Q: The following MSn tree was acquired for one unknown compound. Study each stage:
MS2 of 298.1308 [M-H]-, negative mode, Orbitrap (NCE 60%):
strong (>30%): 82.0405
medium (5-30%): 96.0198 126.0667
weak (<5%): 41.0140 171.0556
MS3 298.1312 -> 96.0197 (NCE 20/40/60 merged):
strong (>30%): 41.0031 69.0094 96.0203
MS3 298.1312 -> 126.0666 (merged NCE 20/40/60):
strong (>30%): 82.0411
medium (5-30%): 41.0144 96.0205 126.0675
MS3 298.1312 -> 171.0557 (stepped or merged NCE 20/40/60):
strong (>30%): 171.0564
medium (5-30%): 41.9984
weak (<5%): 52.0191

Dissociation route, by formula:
C15H16N5O2- -(C10H8N2O)-> C5H8N3O-
C15H16N5O2- -(C5H9N3O)-> C10H7N2O-
formula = C15H17N5O2
smiles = CC(O)Cc1cn(CCc2nc3ccccc3c(=O)[nH]2)nn1
